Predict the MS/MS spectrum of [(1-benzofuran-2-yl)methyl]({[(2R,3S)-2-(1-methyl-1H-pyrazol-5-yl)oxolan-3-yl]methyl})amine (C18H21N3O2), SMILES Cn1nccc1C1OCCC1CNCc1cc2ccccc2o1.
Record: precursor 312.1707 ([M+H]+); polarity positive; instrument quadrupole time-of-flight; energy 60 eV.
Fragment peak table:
131.050; 100 "C9H7O+"
77.039; 23 "C6H5+"
103.054; 19 "C8H7+"
83.060; 7 "C4H7N2+"
105.034; 5
137.072; 4 "C7H9N2O+"
151.087; 4 "C8H11N2O+"
95.060; 4 "C5H7N2+"
102.047; 3 "C8H6+"
